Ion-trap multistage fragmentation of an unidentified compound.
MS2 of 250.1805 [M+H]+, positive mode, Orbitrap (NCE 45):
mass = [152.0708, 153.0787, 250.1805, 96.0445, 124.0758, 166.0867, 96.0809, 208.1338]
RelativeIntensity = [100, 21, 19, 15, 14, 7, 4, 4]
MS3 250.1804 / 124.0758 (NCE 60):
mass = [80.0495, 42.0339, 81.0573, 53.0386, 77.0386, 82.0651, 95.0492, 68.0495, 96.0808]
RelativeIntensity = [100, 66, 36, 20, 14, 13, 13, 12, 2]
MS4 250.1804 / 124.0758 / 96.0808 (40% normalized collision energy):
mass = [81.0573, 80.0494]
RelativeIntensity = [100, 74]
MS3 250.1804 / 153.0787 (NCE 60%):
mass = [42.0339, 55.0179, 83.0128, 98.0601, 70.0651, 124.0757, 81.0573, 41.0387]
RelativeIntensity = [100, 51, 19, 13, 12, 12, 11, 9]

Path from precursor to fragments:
C15H24NO2+, minus C8H14O gives C7H10NO+, minus CO gives C6H10N+
C15H24NO2+, minus C7H13 gives C8H11NO2+
1. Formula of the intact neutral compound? C15H23NO2
2. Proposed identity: 5-Butyl-4-hydroxy-3-methyl-6-(3-methylbut-2-enyl)-1H-pyridin-2-one
3. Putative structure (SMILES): CCCCc1c(CC=C(C)C)[nH]c(O)c(C)c1=O
